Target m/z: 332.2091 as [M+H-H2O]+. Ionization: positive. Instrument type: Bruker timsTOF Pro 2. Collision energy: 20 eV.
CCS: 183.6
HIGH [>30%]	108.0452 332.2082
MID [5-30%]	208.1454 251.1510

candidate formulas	C17H27N5O3 (+2.9 ppm), C15H24FN9 (-4.2 ppm), C12H28ClN9O (+5.3 ppm), C15H26F3N5O (+9.9 ppm); 19 CHNOPSFCl formulas within 10 ppm
formula	C17H27N5O3
smiles	CC(=O)N1CC(C(=O)NC2CCCCC2Cc2nn(C)c(=O)n2C)C1
